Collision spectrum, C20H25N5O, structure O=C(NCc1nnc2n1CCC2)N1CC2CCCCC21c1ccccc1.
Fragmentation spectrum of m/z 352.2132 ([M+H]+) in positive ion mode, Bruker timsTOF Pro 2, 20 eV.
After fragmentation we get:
tall (over 30%) at m/z 139.0983 [C6H11N4+],165.0777 [C7H9N4O+],352.2134 [C20H26N5O+].
medium (5 to 30%) at m/z 194.1042 [C8H12N5O+],188.1439 [C13H18N+].
